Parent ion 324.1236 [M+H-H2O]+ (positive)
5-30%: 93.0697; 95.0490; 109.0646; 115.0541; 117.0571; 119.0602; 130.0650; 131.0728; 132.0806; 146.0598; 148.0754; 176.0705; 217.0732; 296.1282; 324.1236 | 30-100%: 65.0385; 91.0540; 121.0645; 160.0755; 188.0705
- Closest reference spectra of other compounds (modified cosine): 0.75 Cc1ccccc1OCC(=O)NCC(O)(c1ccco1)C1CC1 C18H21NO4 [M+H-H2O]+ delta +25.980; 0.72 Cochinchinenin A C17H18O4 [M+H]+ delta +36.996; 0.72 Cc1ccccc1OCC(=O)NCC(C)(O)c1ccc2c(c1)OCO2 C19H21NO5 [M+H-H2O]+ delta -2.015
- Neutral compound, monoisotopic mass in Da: 341.1263
- Formulas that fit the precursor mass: C12H25ClN3O4P (-0.7 ppm), C19H19NO5 (+1.7 ppm), C16H20FNO6 (-1.7 ppm), C12H17ClFN9 (-3.1 ppm), C17H24FNOS2 (-4.2 ppm); 25 CHNOPSFCl formulas within 5 ppm
- State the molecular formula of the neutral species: C19H19NO5
- Note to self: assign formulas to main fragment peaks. 188.0705 C11H10NO2+; 160.0755 C10H10NO+; 91.0540 C7H7+
- Candidate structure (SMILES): Cc1ccccc1OCC(=O)NCC(O)(c1ccoc1)c1ccco1
- Instrument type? Orbitrap ID-X, MSn scans merged into one pseudo-MS2
- CE: NCE 15/20/30/40/60 merged
